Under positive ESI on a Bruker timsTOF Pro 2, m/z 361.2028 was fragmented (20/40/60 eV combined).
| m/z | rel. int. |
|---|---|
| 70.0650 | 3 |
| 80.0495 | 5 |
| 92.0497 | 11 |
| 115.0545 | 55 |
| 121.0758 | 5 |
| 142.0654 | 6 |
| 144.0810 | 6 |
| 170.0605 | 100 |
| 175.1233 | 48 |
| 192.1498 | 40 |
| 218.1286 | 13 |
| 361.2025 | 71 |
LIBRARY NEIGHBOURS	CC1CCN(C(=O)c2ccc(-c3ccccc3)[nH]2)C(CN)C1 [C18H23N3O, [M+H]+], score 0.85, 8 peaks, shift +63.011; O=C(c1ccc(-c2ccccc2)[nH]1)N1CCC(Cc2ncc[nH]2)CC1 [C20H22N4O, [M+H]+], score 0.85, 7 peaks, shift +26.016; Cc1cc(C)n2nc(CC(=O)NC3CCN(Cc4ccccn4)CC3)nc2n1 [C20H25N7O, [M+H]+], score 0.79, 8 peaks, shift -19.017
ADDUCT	[M+H]+
FORMULA	C22H24N4O
FRAGMENTS	218.1286 C12H16N3O+; 192.1498 C11H18N3+; 175.1233 C11H15N2+; 170.0605 C11H8NO+; 144.0810 C10H10N+; 142.0654 C10H8N+; 92.0497 C6H6N+; 80.0495 C5H6N+
SMILES	O=C(NC1CCN(Cc2ccncc2)CC1)c1ccc(-c2ccccc2)[nH]1
